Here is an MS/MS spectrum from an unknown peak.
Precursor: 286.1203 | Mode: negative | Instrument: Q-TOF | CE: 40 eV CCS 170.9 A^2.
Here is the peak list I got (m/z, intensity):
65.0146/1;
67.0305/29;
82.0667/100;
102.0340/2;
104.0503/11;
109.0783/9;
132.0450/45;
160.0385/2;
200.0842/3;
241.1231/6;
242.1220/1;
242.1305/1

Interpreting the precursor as [M-H]- gives M = 286.1203 + 1.0073, i.e. 287.1276 Da.
formula_candidates=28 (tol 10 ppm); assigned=C15H17N3O3; error=+2.0 ppm; rdbe=9
Taking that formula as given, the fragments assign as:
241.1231 C14H15N3O-, loss of CHO2
200.0842 C11H10N3O-, loss of C4H6O2
132.0450 C8H6NO-, loss of C7H10N2O2
109.0783 C6H9N2-, loss of C9H7NO3
104.0503 C7H6N-, loss of C8H10N2O3
67.0305 C3H3N2-, loss of C12H13NO3
Proposed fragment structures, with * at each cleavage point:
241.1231 *Cc1ccc(NC(=O)c2ccnn2CCC)cc1
109.0783 *c1ccnn1CCC
104.0503 *Cc1ccc(N*)cc1
67.0305 *c1ccnn1*
It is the C15H17N3O3 compound drawn as CCCn1nccc1C(=O)Nc1ccc(CC(=O)O)cc1.
